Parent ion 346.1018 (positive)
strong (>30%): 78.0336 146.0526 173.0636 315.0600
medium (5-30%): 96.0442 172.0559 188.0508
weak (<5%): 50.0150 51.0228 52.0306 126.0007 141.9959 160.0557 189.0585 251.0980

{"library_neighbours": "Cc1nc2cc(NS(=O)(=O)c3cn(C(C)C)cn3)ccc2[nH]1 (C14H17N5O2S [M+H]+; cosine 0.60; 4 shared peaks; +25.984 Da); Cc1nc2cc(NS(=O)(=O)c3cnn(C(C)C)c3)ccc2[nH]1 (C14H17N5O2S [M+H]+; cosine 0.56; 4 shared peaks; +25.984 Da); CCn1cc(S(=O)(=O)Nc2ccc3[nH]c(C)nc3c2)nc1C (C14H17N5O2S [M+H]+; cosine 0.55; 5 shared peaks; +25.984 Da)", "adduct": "[M+H]+", "candidate_formulas": "C17H16FN3O2S (-0.6 ppm), C15H18F2NO4P (+1.1 ppm), C10H20ClN3O8 (+1.8 ppm), C18H20NO2PS (-2.1 ppm), C12H19F4N3S2 (-3.3 ppm); 43 CHNOPSFCl formulas within 5 ppm", "formula": "C17H16FN3O2S", "precursor_ion": "C17H17FN3O2S+", "class": "Pyrroles / Substituted pyrroles", "smiles": "CNCc1cc(-c2ccccc2F)n(S(=O)(=O)c2cccnc2)c1", "name": "Vonoprazan", "instrument": "Orbitrap ID-X", "collision_energy": "NCE 15/20/60 merged"}
